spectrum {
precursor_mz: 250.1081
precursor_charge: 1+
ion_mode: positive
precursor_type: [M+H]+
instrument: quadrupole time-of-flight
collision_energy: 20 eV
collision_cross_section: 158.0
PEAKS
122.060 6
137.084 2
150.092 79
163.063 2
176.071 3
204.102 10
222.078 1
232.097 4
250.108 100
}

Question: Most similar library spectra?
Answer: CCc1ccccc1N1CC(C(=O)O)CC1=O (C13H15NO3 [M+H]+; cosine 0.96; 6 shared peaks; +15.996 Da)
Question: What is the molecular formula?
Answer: C13H15NO4
Question: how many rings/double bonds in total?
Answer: 7
Question: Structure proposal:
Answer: CCOc1ccc(N2CC(C(=O)O)CC2=O)cc1
